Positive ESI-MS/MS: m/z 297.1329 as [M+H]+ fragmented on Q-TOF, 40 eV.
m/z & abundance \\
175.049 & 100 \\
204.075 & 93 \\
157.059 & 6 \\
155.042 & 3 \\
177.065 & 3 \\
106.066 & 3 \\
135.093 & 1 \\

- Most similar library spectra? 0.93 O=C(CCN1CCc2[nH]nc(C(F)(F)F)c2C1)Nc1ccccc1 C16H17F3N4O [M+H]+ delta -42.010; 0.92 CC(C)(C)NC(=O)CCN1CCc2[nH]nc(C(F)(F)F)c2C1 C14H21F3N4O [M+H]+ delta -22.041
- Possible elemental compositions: C9H13FN10O (-0.5 ppm), C14H15F3N4 (+2.5 ppm), C11H22ClFN4S (+6.2 ppm), C9H18F2N6OS (+8.6 ppm); 30 CHNOPSFCl formulas within 10 ppm
- Elemental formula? C14H15F3N4
- What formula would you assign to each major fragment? 204.075 C8H9F3N3+; 175.049 C7H6F3N2+; 157.059 C7H7F2N2+; 155.042 C7H5F2N2+
- If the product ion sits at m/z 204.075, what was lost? C6H7N
- Key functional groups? tertiary amine, pyridine, pyrazole, trifluoromethyl
- What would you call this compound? 2-{2-[3-(trifluoromethyl)-1H,4H,5H,6H,7H-pyrazolo[4,3-c]pyridin-5-yl]ethyl}pyridine
- Tentative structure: FC(F)(F)c1n[nH]c2c1CN(CCc1ccccn1)CC2
